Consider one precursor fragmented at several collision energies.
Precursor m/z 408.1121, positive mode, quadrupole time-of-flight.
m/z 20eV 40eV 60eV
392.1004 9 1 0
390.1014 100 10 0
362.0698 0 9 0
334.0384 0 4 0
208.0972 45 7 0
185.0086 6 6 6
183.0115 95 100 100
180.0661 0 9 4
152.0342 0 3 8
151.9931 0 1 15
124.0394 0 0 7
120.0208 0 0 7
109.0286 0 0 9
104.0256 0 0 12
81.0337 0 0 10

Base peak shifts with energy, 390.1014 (C19H20NO6S+) first, then 183.0115 (C8H7O3S+) at the top of the ramp.
ADDUCT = [M+H]+
FRAGMENTS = 390.1014 C19H20NO6S+, 208.0972 C11H14NO3+, 183.0115 C8H7O3S+, 151.9931 C7H4O2S+, 104.0256 C7H4O+
FORMULA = C19H21NO7S
SMILES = CCOc1cc(NC(=O)c2ccccc2S(C)(=O)=O)c(C(=O)O)cc1OCC
NAME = 4,5-diethoxy-2-(2-methanesulfonylbenzamido)benzoic acid
